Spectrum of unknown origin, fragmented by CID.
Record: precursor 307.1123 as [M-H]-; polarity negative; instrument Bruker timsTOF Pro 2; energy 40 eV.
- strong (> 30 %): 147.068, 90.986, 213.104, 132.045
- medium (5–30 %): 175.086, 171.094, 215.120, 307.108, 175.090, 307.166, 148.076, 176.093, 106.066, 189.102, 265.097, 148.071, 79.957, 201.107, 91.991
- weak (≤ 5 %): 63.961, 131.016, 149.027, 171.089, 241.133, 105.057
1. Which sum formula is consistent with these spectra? C15H20N2O3S
2. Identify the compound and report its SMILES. CC(=O)Nc1cccc(CN2CC3CCS(=O)(=O)C3C2)c1
3. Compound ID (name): rac-N-(3-{[(3aR,6aR)-1,1-dioxo-hexahydro-2H-1lambda6-thieno[2,3-c]pyrrol-5-yl]methyl}phenyl)acetamide
